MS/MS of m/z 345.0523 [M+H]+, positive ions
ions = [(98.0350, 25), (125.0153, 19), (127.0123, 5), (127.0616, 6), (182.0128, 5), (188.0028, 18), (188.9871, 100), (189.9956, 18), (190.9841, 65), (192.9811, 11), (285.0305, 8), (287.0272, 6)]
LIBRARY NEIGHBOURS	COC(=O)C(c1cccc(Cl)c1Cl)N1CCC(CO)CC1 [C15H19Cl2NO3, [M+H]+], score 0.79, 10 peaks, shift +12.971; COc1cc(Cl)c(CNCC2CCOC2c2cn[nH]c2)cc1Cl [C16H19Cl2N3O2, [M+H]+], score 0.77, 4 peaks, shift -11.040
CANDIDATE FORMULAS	C13H14Cl2N4O3 (+2.1 ppm), C19H17ClS2 (-2.9 ppm), C8H12F3N6O2PS (+5.3 ppm); 135 CHNOPSFCl formulas within 10 ppm
FORMULA	C13H14Cl2N4O3
FRAGMENTS	188.9871 C8H7Cl2O+; 125.0153 C7H6Cl+; 98.0350 C3H4N3O+
DIAGNOSTIC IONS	125.0153 = chlorobenzyl
SMILES	COC(=O)C(c1ccc(Cl)c(Cl)c1)N(C)Cc1nc(=O)[nH][nH]1
NAME	methyl 2-(3,4-dichlorophenyl)-2-{methyl[(5-oxo-2,5-dihydro-1H-1,2,4-triazol-3-yl)methyl]amino}acetate
INSTRUMENT	Bruker timsTOF Pro 2
COLLISION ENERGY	40 eV
CCS	176.9
